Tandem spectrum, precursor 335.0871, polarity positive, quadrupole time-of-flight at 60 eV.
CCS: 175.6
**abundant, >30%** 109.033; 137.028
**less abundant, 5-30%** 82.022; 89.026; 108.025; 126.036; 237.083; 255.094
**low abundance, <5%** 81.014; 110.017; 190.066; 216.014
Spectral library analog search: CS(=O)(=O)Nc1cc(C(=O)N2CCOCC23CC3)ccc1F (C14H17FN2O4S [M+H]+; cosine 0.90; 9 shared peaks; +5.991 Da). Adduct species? [M+H]+. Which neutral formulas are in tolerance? C9H15FN8OS2 (+1.2 ppm), C10H15ClN6O5 (+1.7 ppm), C16H15FN2O3S (+3.2 ppm), C11H16ClFN6OS (+5.8 ppm), C9H16ClN8O2P (-7.2 ppm); 99 CHNOPSFCl formulas within 10 ppm. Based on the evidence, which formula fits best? C16H15FN2O3S. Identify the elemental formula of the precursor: C16H16FN2O3S+. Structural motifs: amide; aniline nitrogen; sulfonamide; benzene ring; aryl fluoride. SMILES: O=S(C)(=O)Nc1cc(C(=O)N2CCc3ccccc32)ccc1F.
